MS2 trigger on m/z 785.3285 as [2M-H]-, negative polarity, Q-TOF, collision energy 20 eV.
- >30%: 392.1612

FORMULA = C22H23N3O4
FRAGMENTS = 392.1612 C22H22N3O4-
